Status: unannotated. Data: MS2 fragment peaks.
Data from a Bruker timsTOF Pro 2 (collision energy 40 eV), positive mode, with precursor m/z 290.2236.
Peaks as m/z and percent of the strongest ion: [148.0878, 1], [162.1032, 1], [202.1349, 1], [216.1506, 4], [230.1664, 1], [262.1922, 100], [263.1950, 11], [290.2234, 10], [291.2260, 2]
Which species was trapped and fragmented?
[M+H]+
Determine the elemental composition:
C17H27N3O
Candidate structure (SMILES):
CCC1(CO)CCCN(c2cc(C)nc(C3CCC3)n2)C1
